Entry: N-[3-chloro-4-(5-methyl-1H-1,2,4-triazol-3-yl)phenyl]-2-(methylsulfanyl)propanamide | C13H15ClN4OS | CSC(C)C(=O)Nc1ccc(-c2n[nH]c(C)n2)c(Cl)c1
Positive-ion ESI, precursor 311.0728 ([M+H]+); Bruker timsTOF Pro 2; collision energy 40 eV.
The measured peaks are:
181.041   155, 194.049   46 = C9H9ClN3+, 200.107   41, 208.052   984, 220.064   104, 221.071   89, 228.101   56 = C12H12N4O+, 235.039   80 = C10H8ClN4O+, 235.075   564 = C11H12ClN4+, 248.047   48 = C11H9ClN4O+, 263.070   999 = C12H12ClN4O+
